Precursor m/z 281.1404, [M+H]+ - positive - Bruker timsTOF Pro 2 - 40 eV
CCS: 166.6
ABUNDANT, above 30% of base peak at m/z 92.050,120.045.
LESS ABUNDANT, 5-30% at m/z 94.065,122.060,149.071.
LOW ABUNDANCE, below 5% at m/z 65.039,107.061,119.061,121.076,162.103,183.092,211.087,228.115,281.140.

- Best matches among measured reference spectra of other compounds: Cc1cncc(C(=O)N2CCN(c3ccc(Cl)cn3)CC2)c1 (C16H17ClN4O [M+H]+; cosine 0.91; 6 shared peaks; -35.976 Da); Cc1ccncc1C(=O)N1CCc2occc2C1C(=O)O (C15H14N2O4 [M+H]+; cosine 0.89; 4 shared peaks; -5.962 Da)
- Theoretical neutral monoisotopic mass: 280.1324
- Formulas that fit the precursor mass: C13H25FOS2 (+0.1 ppm), C16H16N4O (+2.5 ppm), C16H24S2 (+4.2 ppm), C11H22FN2O3P (-7.4 ppm), C13H20N4OS (-9.5 ppm); 20 CHNOPSFCl formulas within 10 ppm
- Formula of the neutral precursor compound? C16H16N4O
- Write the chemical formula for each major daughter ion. 122.060 C7H8NO+, 120.045 C7H6NO+, 92.050 C6H6N+
- Annotation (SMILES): Cc1ncccc1C(=O)N(CCC#N)Cc1cccnc1
